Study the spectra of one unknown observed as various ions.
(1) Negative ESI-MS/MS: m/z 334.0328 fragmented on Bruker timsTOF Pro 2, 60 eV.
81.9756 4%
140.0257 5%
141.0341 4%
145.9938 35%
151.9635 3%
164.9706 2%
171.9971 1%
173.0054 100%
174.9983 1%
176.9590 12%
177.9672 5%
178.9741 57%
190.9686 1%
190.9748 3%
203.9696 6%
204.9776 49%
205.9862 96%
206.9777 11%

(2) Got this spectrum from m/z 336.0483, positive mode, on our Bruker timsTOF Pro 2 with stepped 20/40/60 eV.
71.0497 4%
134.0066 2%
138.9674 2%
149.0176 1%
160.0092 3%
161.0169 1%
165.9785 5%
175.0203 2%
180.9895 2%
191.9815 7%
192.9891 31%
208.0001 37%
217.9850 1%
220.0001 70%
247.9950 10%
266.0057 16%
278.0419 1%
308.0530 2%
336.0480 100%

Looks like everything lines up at 335.0401 from 334.0328 as [M-H]-, 335.0410 from 336.0483 as [M+H]+ neutral.
Formula: C14H13N3O3S2
Fragments: from the [M+H]+ precursor, 266.0057 C10H8N3O2S2+, 247.9950 C10H6N3OS2+, 220.0001 C9H6N3S2+, 208.0001 C8H6N3S2+, 192.9891 C8H5N2S2+
Smiles: O=C(COC1CCOC1)Nc1nc2ccc3scnc3c2s1
